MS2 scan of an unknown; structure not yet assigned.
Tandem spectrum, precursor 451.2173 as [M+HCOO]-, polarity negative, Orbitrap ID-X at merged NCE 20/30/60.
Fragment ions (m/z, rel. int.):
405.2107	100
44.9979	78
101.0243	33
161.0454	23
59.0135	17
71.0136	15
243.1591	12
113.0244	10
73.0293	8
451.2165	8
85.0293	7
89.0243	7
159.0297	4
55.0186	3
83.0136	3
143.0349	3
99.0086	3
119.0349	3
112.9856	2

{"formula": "C19H34O9", "smiles": "CC(O)C=CC1(O)C(C)C(O)C(OC2OC(CO)C(O)C(O)C2O)CC1(C)C"}
